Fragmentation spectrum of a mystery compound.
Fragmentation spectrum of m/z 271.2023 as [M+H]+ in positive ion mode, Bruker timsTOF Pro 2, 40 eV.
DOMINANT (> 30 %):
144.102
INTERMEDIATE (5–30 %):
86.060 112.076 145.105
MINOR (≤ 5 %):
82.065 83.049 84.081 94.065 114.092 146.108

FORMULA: C14H26N2O3
SMILES: COC1CC(CO)N(CC(=O)N2CCCCC2C)C1
NAME: 2-[(2S,4R)-2-(hydroxymethyl)-4-methoxypyrrolidin-1-yl]-1-(2-methylpiperidin-1-yl)ethan-1-one
